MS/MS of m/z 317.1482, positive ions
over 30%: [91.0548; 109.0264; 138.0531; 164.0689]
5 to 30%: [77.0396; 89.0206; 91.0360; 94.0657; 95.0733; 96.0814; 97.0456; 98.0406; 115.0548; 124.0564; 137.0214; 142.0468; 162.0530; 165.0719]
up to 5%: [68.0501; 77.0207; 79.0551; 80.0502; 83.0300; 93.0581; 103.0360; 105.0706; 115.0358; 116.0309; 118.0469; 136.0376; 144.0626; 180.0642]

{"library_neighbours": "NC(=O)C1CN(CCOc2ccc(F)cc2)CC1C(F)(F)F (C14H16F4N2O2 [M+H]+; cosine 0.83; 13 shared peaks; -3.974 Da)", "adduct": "[M+H]+", "candidate_formulas": "C18H21FN2S (-0.1 ppm), C17H23ClF2O (+1.2 ppm), C15H19F3N2O2 (+3.4 ppm), C11H26Cl2N4O2 (-7.5 ppm); 43 CHNOPSFCl formulas within 10 ppm", "formula": "C15H19F3N2O2", "precursor_ion": "C15H20F3N2O2+", "fragments": "164.0689 C7H9F3N+, 162.0530 C7H7F3N+, 142.0468 C7H6F2N+, 138.0531 C5H7F3N+, 137.0214 C5H4F3O+, 109.0264 C4H4F3+, 91.0360 C4H5F2+, 89.0206 C4H3F2+", "smiles": "Cc1cccc(OCCN2CC(C(N)=O)C(C(F)(F)F)C2)c1", "instrument": "Bruker timsTOF Pro 2", "collision_energy": "60 eV", "ccs": "170.7"}
